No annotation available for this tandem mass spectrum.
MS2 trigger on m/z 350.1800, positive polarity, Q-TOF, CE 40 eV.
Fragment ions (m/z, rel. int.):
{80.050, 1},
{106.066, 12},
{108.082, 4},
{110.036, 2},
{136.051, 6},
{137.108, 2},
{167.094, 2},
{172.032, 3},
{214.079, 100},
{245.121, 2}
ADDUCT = [M+H]+
FORMULA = C17H21F2N5O
SMILES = CC1CC(C(F)F)n2ncc(C(=O)N(C)C(C)c3cccnc3)c2N1
